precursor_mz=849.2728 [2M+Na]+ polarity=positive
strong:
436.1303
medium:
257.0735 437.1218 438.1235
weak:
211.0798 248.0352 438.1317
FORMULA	C21H23N3O4S
PRECURSOR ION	C42H46N6NaO8S2+
FRAGMENTS	436.1303 C21H23N3NaO4S+
SMILES	CCCn1c(SCC(=O)Nc2ccc(OC)c(OC)c2)nc2ccccc2c1=O
INSTRUMENT	Bruker timsTOF Pro 2
COLLISION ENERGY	60 eV
CCS	283.1
